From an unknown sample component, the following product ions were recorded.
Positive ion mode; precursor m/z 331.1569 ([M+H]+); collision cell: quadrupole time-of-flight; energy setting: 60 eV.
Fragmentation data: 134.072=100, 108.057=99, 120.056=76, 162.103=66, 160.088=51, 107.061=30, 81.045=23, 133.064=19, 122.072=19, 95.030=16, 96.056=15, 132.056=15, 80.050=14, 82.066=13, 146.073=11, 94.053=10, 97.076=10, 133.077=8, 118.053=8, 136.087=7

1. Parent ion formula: C17H20FN4O2+
2. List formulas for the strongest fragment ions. 162.103 C9H12N3+; 122.072 C6H8N3+; 81.045 C4H5N2+
3. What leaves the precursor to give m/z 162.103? C8H8FNO2
4. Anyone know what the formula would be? C17H19FN4O2
5. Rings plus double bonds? 10
6. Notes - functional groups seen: amide; aniline nitrogen; benzene ring; piperidine; aryl fluoride
7. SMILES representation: O=C(COc1ccc(F)cc1)NC1CCCN(c2cccnn2)C1
8. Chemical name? 2-(4-fluorophenoxy)-N-[1-(pyridazin-3-yl)piperidin-3-yl]acetamide
